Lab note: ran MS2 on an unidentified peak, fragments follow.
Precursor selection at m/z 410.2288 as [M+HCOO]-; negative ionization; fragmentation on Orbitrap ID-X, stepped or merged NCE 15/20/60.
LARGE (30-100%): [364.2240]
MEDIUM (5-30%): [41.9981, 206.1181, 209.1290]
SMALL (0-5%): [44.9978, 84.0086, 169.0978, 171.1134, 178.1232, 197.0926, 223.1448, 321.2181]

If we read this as [M+HCOO]-, the neutral should be 410.2288 - 44.9982 = 365.2306 Da.
With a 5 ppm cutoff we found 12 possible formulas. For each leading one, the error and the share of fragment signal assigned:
C19H31N3O4 -2.4 ppm, 100%
C19H37ClFNS -3.6 ppm, 77%
C12H31N9O2S -4.2 ppm, 94%
C15H27N9O2 +5.0 ppm, 36%
Preferred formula C19H31N3O4 -- -2.4 ppm, RDBE 6, strongest fragment support.
Taking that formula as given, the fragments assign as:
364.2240 C19H30N3O4-, loss of formic acid from the adduct (CH2O2)
223.1448 C12H19N2O2-, loss of C8H13NO4
209.1290 C11H17N2O2-, loss of C9H15NO4
206.1181 C12H16NO2-, loss of C8H16N2O4
171.1134 C8H15N2O2-, loss of C12H17NO4
169.0978 C8H13N2O2-, loss of C12H19NO4
41.9981 CNO-, loss of C19H32N2O5; cyanate
Note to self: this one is CC1CC(C)(C)CC2(C1)NC(=O)N(CC(=O)NC(C)(CO)C1CC1)C2=O, C19H31N3O4.
